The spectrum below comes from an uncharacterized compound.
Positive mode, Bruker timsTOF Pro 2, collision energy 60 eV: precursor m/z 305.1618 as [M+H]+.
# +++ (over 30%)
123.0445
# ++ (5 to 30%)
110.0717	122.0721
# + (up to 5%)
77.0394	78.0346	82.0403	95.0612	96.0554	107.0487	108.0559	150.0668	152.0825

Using [M+H]+, the arithmetic 305.1618 - 1.0073 gives 304.1545 Da for M.
10 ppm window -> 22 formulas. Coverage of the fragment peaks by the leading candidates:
C12H21FN4O4 -0.5 ppm, 100%
C13H25N2O4P -2.2 ppm, 100%
C15H20N4O3 +3.2 ppm, 100%
Candidate C15H20N4O3 preferred (+3.2 ppm, RDBE 8); candidates such as C12H21FN4O4 achieve the same coverage only with more heteroatom kinds.
Reading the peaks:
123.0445 C7H7O2+, loss of C8H14N4O
122.0721 C6H8N3+, loss of C9H13NO3
110.0717 C5H8N3+, loss of C10H13NO3
Assign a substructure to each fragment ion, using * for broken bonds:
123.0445 *C(=O)c1oc(C)cc1C
110.0717 *CCC(*)c1ncn[nH]1
So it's Cc1cc(C)c(C(=O)N(C)CC2OCCC2c2ncn[nH]2)o1, which fits C15H20N4O3.
Isomers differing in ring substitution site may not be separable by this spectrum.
